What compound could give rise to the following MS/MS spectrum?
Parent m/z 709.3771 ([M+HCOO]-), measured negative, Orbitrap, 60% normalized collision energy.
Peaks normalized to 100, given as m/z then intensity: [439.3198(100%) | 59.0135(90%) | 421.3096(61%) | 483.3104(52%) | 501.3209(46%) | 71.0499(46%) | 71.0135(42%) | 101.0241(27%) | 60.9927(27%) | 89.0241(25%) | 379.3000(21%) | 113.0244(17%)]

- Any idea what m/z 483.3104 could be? C30H43O5-
- What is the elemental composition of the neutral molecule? C36H56O11
- Which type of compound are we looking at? Lipids and lipid-like molecules > Prenol lipids > Terpene glycosides
- Natural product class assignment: Terpenoids / Triterpenoids
- Substructures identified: carboxylic acid, ester, alcohol, glycoside
- Identify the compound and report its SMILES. C1(O)C(O)C(CO)OC(OC(=O)C23CCC(C)C(C)(O)C2C2=CCC4C5(C)CCC(O)C(C)(C(=O)O)C5CCC4(C)C2(C)CC3)C1O
- What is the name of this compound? Ilexsaponin A1
- Family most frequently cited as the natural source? Aquifoliaceae
